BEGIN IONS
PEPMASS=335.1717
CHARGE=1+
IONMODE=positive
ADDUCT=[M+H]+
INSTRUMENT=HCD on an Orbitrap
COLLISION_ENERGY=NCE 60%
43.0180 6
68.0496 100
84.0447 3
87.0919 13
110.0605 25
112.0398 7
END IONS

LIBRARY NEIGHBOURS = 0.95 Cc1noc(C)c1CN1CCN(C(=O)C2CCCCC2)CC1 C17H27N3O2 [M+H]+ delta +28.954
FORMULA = C16H22N4O4
RDBE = 8
SMILES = Cc1noc(C)c1CN1CCN(C(=O)CN2C(=O)CCC2=O)CC1
